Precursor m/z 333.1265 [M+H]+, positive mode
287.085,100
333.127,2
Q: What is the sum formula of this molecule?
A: C17H20N2O3S
Q: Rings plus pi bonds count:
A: 9
Q: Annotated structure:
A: CCOC(=O)c1c(-c2ccc(OC)cc2)csc1N=CN(C)C
Q: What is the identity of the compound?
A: ethyl 2-{[(dimethylamino)methylene]amino}-4-(4-methoxyphenyl)-3-thiophenecarboxylate
Q: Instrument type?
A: Orbitrap ID-X
Q: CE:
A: 15% (normalized)
